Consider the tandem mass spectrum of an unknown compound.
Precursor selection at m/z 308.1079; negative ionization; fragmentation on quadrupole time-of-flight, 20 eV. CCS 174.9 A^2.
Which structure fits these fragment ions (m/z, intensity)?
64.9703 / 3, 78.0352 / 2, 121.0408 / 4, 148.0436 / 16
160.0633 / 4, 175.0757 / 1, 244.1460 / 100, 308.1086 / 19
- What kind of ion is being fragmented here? [M-H]-
- Predicted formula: C14H19N3O3S
- Structure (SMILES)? O=C(c1cccnc1)N1CC(S(=O)(=O)NC2CCCC2)C1
